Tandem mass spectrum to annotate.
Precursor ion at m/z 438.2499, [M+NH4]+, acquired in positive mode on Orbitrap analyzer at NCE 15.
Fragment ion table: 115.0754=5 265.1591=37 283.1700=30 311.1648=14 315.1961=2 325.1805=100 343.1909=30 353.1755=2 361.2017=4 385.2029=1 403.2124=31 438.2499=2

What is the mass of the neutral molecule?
420.2148
What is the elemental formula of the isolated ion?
C23H36NO7+
Determine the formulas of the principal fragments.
403.2124 C23H31O6+; 325.1805 C21H25O3+; 265.1591 C19H21O+
How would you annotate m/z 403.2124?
C23H31O6+
Loss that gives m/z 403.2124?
H5NO
What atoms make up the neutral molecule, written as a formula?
C23H32O7
Unsaturation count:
8
Ontology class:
Prenol lipids / Diterpenoids
Groups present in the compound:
ester, phenol, alcohol, methoxy, benzene ring
In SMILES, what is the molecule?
O=C(C)OC1C(O)c2cc(C(C)C)cc(O)c2C2(C)C(O)CCC(C)(C(=O)OC)C12
